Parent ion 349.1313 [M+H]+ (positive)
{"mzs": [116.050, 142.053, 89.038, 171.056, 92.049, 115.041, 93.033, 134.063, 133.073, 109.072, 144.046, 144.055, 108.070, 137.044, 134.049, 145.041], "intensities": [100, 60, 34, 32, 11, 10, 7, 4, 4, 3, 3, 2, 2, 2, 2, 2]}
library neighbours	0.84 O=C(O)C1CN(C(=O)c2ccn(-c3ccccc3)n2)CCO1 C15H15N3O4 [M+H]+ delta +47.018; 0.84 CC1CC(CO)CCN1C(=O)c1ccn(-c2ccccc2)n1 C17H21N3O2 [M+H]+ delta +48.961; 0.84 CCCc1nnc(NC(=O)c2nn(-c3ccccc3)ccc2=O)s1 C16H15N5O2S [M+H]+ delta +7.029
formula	C19H16N4O3
smiles	CC(=O)Nc1ccc(NC(=O)c2nn(-c3ccccc3)ccc2=O)cc1
name	N-(4-acetamidophenyl)-4-oxo-1-phenyl-1,4-dihydropyridazine-3-carboxamide
instrument	Bruker timsTOF Pro 2
collision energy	60 eV
ccs	257.6
